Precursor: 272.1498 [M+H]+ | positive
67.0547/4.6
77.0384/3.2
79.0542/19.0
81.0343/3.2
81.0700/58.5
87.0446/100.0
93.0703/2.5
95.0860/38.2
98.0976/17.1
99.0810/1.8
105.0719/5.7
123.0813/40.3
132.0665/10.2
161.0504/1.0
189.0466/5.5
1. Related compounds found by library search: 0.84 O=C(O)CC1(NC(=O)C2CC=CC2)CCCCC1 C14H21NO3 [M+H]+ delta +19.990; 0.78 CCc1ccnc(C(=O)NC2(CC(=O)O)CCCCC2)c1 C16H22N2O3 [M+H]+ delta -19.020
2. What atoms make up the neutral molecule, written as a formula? C13H21NO5
3. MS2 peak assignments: 123.0813 C8H11O+; 87.0446 C4H7O2+; 81.0700 C6H9+
4. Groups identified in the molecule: carboxylic acid, amide
5. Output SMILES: O=C(O)CC1(NC(=O)C2COCCO2)CCCCC1
6. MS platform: Bruker timsTOF Pro 2
7. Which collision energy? 40 eV
8. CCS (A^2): 159.4
